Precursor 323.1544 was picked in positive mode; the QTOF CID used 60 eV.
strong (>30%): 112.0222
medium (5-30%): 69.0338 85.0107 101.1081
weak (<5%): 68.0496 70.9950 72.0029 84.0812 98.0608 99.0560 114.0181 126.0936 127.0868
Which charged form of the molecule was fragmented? [M+H]+
Determine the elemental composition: C15H22N4O2S
What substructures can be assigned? amide, urea, thiazole
Structure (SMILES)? Cc1cnc(CNC(=O)N2CCCN(C(=O)C3CC3)CC2)s1
